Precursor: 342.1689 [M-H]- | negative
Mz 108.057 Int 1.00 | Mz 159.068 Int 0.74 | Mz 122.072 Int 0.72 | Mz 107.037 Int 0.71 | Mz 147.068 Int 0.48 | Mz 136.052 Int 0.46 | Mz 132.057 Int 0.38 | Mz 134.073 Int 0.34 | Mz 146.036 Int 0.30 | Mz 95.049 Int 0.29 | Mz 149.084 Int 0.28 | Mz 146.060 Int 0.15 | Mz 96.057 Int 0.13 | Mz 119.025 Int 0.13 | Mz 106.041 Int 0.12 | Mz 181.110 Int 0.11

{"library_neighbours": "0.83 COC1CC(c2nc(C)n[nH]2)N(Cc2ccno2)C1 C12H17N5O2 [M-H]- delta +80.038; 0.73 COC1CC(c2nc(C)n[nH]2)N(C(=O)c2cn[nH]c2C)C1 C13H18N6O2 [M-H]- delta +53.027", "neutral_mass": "343.1757", "formula": "C16H21N7O2", "fragments": "159.068 C8H7N4-; 122.072 C6H8N3-; 108.057 C5H6N3-", "smiles": "COC1CC(c2nc(C)n[nH]2)N(Cc2cc(-c3cnn(C)c3)no2)C1", "instrument": "Bruker timsTOF Pro 2", "collision_energy": "60 eV", "ccs": "184.1"}
